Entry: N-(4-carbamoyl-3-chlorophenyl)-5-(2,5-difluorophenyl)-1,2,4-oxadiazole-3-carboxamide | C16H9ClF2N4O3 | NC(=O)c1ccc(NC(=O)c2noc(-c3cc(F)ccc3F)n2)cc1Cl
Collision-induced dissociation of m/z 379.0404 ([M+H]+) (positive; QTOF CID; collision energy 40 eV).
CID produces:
123.9952:5 126.0108:3 141.0155:23 154.0057:7 179.9852:100[C8H3ClNO2+] 197.0118:34[C8H6ClN2O2+]
Ion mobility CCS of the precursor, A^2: 191.0
